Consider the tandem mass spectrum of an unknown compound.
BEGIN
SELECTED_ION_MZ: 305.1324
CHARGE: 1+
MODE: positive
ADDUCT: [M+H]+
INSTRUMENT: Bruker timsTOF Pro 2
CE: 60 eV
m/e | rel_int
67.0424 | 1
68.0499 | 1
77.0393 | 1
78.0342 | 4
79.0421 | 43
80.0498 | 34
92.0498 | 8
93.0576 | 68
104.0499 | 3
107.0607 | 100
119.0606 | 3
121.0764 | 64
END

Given [M+H]+, one obtains M = 305.1324 - 1.0073 = 304.1251 Da.
Accurate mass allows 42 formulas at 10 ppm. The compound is C16H20N2O2S (+1.9 ppm, 8 rings plus double bonds).
Fragment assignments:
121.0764 C7H9N2+, loss of C9H12O2S
107.0607 C6H7N2+, loss of C10H14O2S
93.0576 C6H7N+, loss of C10H14NO2S
80.0498 C5H6N+, loss of C11H15NO2S
79.0421 C5H5N+, loss of C11H16NO2S
Fragment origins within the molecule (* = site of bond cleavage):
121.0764 *N(C)Cc1cccnc1
107.0607 *N(*)Cc1cccnc1
93.0576 *Cc1cccnc1
80.0498 *c1cccnc1
Final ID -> Cc1cc(C)c(S(=O)(=O)N(C)Cc2cccnc2)c(C)c1 | C16H20N2O2S
